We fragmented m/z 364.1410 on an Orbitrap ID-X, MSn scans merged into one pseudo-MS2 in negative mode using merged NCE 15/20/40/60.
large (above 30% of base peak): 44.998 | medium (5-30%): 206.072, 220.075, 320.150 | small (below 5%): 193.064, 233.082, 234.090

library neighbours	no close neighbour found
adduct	[M+HCOO]-
formula	C18H17N5O
precursor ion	C19H18N5O3-
groups	nitrile; benzene ring; pyridine; morpholine; imidazole
smiles	Cc1cc(N=CN2CCOCC2)n2c(nc3ccccc32)c1C#N
